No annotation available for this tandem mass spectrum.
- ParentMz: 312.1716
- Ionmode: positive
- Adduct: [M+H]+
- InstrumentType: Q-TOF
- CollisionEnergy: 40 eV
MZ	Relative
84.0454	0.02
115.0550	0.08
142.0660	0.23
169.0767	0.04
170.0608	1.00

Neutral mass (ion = [M+H]+): 312.1716 - 1.0073 = 311.1643 Da.
10 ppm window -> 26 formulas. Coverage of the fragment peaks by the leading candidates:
C9H23FN7O2P +2.7 ppm, 100%
C18H21N3O2 +3.0 ppm, 100%
C8H19F2N9O2 +4.3 ppm, 100%
C13H22ClN7 +5.8 ppm, 79%
C13H19F2N7 -8.6 ppm, 95%
Tied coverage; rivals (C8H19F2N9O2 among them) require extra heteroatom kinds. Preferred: C18H21N3O2, +3.0 ppm, RDBE 10.
Assigned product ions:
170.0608 C11H8NO+, loss of C7H14N2O
169.0767 C11H9N2+, loss of C7H13NO2
142.0660 C10H8N+, loss of C8H14N2O2
Structural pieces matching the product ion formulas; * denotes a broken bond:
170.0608 *C(=O)c1cccc2ccc(C)nc12
142.0660 *c1cccc2ccc(C)nc12
Identified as Cc1ccc2cccc(C(=O)NC3CCN(C(C)C)C3=O)c2n1 (molecular formula C18H21N3O2).
